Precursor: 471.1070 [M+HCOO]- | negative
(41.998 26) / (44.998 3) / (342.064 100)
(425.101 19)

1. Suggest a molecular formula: C21H19ClN4O4
2. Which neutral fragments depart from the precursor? CH2O2 (formic acid from the adduct) to 425.101
3. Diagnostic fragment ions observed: 41.998 = cyanate
4. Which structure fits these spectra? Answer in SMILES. c1(C(N)=O)cc2c(Oc3ccc(NC(=O)NC4CC4)c(Cl)c3)ccnc2cc1OC
5. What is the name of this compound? Lenvatinib
6. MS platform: Orbitrap ID-X, MSn scans merged into one pseudo-MS2
7. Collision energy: NCE 15/20/40/60 merged
